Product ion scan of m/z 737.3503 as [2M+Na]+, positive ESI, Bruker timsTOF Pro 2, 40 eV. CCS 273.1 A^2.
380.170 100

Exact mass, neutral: 357.1801. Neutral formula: C18H23N5O3. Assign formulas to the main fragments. 380.170 C18H23N5NaO3+. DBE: 10.
